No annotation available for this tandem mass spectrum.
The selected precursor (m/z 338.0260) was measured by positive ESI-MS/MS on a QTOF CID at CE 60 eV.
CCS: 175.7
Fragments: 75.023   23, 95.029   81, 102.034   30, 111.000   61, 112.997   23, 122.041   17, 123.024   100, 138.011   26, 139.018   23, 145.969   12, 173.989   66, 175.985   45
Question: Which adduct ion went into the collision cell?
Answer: [M+H]+
Question: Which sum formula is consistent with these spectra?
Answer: C15H10Cl2FN3O
Question: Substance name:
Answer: 2,5-dichloro-N-{[5-(4-fluorophenyl)-1,3,4-oxadiazol-2-yl]methyl}aniline
Question: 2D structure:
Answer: Fc1ccc(-c2nnc(CNc3cc(Cl)ccc3Cl)o2)cc1
